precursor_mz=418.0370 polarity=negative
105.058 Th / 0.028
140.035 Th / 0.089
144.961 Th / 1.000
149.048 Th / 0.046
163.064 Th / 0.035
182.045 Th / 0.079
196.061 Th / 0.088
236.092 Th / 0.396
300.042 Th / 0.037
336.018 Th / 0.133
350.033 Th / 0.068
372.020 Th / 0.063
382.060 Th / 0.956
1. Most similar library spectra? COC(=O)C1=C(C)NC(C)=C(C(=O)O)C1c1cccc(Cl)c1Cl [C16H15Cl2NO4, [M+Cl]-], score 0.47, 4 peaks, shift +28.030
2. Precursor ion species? [M+Cl]-
3. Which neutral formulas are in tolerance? C11H15ClF5N3O4 (+1.2 ppm), C14H17ClF3N3O2S (-1.6 ppm), C20H10ClN7 (-2.7 ppm), C18H19Cl2NO4 (-4.0 ppm), C12H16ClF6N3S (+4.8 ppm); 80 CHNOPSFCl formulas within 5 ppm
4. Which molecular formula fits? C18H19Cl2NO4
5. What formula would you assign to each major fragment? 382.060 C18H18Cl2NO4-; 350.033 C17H14Cl2NO3-; 336.018 C16H12Cl2NO3-; 300.042 C16H11ClNO3-; 236.092 C12H14NO4-; 196.061 C9H10NO4-; 149.048 C8H7NO2-; 144.961 C6H3Cl2-
6. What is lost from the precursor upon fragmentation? ClH (hydrogen chloride) to 382.060
7. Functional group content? ester; methoxy; benzene ring; aryl chloride
8. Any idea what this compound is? felodipine
9. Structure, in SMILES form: CCOC(=O)C1=C(C)NC(C)=C(C(=O)OC)C1c1cccc(Cl)c1Cl
10. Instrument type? Orbitrap ID-X, MSn scans merged into one pseudo-MS2
11. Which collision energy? NCE 15/20/40/60 merged
